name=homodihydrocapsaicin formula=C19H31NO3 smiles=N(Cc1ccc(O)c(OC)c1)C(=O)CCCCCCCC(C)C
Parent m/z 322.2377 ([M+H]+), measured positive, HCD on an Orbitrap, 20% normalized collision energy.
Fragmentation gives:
198.185 6 C12H24NO+
137.059 100 C8H9O2+
